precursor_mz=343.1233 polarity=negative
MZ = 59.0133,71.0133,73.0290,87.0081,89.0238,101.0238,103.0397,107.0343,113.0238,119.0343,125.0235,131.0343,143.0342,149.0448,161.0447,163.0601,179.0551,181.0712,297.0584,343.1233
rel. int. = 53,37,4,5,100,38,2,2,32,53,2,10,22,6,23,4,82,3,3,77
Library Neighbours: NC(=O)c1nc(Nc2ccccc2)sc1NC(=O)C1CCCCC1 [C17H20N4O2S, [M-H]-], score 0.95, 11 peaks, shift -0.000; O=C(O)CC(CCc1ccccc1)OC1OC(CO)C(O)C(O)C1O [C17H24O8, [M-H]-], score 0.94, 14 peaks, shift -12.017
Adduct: [M-H]-
Candidate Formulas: C10H20N10S2 (-2.3 ppm), C12H20F4N4OS (+3.4 ppm), C12H24O11 (-3.7 ppm), C18H21N2O3P (+4.6 ppm); 33 CHNOPSFCl formulas within 5 ppm
Formula: C12H24O11
Fragments: 179.0551 C6H11O6-; 161.0447 C6H9O5-; 119.0343 C4H7O4-; 113.0238 C5H5O3-; 101.0238 C4H5O3-; 89.0238 C3H5O3-; 71.0133 C3H3O2-; 59.0133 C2H3O2-
Class: Fatty Acyls / Fatty acyl glycosides
Np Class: Carbohydrates; Saccharides; Disaccharides
Smiles: OCC(O)C(O)C(OC1OC(CO)C(O)C(O)C1O)C(O)CO
Reported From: Helianthus annuus
Instrument: Orbitrap ID-X
Collision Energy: NCE 20%
